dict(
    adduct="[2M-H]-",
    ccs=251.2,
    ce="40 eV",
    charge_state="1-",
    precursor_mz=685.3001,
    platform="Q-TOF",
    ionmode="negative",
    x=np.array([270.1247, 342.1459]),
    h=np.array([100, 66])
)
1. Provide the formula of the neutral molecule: C18H21N3O4
2. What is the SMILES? O=C(O)CCN(C(=O)c1ccc(-n2cccn2)cc1)C1CCOCC1
